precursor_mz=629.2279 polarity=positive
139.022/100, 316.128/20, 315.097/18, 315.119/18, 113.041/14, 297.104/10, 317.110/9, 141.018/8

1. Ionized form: [2M+H]+
2. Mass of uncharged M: 314.1089
3. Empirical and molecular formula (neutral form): C17H18N2O2S
4. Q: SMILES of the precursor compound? Cc1cc(C(=O)Nc2ccc3c(c2)CCCC(=O)N3)sc1C
5. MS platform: Bruker timsTOF Pro 2
6. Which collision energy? 60 eV
